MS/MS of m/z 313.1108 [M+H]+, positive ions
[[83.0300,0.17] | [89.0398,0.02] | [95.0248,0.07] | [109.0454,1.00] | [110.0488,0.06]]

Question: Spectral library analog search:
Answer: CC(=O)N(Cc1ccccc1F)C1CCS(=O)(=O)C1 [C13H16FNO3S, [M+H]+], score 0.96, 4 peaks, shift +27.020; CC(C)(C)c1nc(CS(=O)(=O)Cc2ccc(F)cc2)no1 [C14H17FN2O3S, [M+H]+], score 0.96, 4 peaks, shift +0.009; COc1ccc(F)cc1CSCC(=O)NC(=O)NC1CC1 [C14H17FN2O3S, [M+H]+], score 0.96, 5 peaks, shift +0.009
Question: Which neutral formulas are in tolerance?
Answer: C15H20O5S (+1.2 ppm), C16H22ClO2P (-3.4 ppm), C16H13FN4O2 (+4.1 ppm), C13H14F6N2 (-8.3 ppm); 51 CHNOPSFCl formulas within 10 ppm
Question: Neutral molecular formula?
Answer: C16H13FN4O2
Question: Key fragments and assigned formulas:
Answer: 109.0454 C7H6F+
Question: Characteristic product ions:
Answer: 109.0454 = fluorobenzyl
Question: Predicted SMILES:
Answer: O=C(Nc1cccn(Cc2ccc(F)cc2)c1=O)c1cnc[nH]1
Question: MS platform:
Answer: Bruker timsTOF Pro 2
Question: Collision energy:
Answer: 60 eV
Question: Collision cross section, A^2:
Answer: 172.0
